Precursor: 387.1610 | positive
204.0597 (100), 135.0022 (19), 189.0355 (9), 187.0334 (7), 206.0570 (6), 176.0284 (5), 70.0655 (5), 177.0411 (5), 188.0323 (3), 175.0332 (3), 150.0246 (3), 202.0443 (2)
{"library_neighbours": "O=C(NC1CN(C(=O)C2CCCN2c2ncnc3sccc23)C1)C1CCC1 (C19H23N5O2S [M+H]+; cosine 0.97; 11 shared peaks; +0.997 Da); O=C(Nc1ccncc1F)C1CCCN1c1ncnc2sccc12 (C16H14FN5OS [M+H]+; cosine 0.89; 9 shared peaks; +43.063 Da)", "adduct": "[M+H]+", "neutral_mass": "386.1525", "formula": "C18H22N6O2S", "smiles": "CC(C)c1noc(CCNC(=O)C2CCCN2c2ncnc3sccc23)n1", "instrument": "Bruker timsTOF Pro 2", "collision_energy": "60 eV", "ccs": "187.3"}
